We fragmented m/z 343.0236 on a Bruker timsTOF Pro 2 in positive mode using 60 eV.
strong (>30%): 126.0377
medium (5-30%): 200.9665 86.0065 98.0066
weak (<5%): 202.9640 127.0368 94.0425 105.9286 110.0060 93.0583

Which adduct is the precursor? [M+H]+
neutral_monoisotopic_mass: 342.0150
Which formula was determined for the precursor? C12H16BrN4OS+
Assign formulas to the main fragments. 200.9665 C6H6BrN2O+; 126.0377 C6H8NS+; 86.0065 C3H4NS+
What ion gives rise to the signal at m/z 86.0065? C3H4NS+
What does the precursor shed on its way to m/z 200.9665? C6H10N2S
Give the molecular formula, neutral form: C12H15BrN4OS
What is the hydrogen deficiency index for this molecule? 7
Which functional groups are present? amide; pyrazole; thiazole; aryl bromide
Identity: 4-bromo-3-ethyl-N-[2-(1,3-thiazol-2-yl)propan-2-yl]-1H-pyrazole-5-carboxamide
Enter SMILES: CCc1n[nH]c(C(=O)NC(C)(C)c2nccs2)c1Br
